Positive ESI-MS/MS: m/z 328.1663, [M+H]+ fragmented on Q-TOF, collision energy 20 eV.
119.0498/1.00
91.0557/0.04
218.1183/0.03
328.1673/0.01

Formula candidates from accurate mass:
C13H24F3N3OS (-0.6 ppm), C18H21N3O3 (+2.2 ppm), C14H25F3NO2P (+4.7 ppm), C11H26FN5OS2 (+8.4 ppm); 36 CHNOPSFCl formulas within 10 ppm
Molecular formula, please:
C18H21N3O3
Write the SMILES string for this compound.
Cc1ccc(C(=O)N2CCOC(C)C2c2nc(C3CC3)no2)cc1
